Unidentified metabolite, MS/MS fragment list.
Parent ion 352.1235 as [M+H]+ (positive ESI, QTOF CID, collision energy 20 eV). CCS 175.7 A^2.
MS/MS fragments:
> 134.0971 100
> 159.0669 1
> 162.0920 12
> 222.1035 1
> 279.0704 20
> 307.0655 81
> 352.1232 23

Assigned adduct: [M+H]+. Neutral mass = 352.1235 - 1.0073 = 351.1162 Da.
Even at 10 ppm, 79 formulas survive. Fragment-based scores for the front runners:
C13H12F3N9 -1.6 ppm, 100%
C19H23Cl2NO +1.6 ppm, 100%
C18H17N5OS +2.4 ppm, 100%
C10H13F4N9O -4.8 ppm, 100%
Explained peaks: C18H17N5OS ties C13H12F3N9. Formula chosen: C18H17N5OS (+2.4 ppm, RDBE 13).
The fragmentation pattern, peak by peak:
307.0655 C16H11N4OS+, loss of dimethylamine or ethylamine (C2H7N)
279.0704 C15H11N4S+, loss of C3H7NO
162.0920 C10H12NO+, loss of C8H6N4S
134.0971 C9H12N+, loss of C9H6N4OS
So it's CN(C)C(=O)C(Sc1n[nH]c2nc3ccccc3n12)c1ccccc1, which fits C18H17N5OS.
